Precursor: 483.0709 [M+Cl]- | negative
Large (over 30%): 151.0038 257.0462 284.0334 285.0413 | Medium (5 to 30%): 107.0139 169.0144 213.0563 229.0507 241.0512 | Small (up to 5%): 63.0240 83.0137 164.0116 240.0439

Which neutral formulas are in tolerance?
C13H23F6N2O4PS (-1.2 ppm), C20H24ClF3N2S2 (-1.5 ppm), C21H20O11 (+2.1 ppm), C13H25ClN4O9S (-3.5 ppm); 170 CHNOPSFCl formulas within 5 ppm
What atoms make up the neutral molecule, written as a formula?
C21H20O11
Formula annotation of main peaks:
285.0413 C15H9O6-; 284.0334 C15H8O6-; 151.0038 C7H3O4-
How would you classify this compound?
Flavonoids / Flavonoid glycosides
Natural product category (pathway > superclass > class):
Shikimates and Phenylpropanoids > Flavonoids > Flavonols
Tentative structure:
O=c1c(O)c(-c2ccc(O)cc2)oc2cc(OC3OC(CO)C(O)C(O)C3O)cc(O)c12
Literature-reported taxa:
Sedum sarmentosum, Maclura pomifera, Maclura cochinchinensis and others
Instrument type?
Orbitrap ID-X
Collision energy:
NCE 60
